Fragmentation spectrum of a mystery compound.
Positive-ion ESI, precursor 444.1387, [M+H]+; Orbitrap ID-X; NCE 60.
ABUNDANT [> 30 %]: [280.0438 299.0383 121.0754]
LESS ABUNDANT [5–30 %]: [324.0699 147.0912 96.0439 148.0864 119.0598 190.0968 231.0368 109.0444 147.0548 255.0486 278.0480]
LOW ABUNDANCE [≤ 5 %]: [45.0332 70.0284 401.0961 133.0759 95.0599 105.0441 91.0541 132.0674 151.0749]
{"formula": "C20H16F3N7O2", "smiles": "O=C(c1nc2nc(-c3ccco3)cc(C(F)(F)F)n2n1)N1CCN(c2ccccn2)CC1", "name": "1-[5-(FURAN-2-YL)-7-(TRIFLUOROMETHYL)-[1,2,4]TRIAZOLO[1,5-A]PYRIMIDINE-2-CARBONYL]-4-(PYRIDIN-2-YL)PIPERAZINE"}
